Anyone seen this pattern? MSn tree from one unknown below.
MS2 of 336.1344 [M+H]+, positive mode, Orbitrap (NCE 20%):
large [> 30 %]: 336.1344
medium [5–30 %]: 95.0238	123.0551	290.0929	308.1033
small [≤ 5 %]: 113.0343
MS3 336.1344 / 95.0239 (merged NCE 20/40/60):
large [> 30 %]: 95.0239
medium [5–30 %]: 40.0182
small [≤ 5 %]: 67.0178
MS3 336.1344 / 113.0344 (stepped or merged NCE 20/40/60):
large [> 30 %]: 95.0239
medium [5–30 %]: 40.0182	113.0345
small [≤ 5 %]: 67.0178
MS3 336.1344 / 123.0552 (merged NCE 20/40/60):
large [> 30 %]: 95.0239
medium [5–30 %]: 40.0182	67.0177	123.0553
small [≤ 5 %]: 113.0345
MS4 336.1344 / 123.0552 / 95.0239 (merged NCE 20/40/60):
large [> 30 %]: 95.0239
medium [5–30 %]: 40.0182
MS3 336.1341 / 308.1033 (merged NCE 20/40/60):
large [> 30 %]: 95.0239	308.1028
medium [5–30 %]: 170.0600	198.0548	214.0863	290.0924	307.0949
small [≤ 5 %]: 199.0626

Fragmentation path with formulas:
C19H18N3O3+, minus C15H15NO2 gives C4H3N2O+
C19H18N3O3+, minus C13H11NO2 gives C6H7N2O+, minus C2H4 gives C4H3N2O+
C19H18N3O3+, minus C2H4 gives C17H14N3O3+
Which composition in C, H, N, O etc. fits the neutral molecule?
C19H17N3O3
2D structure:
CCn1nccc1C(=O)Nc1cc2oc3ccccc3c2cc1OC
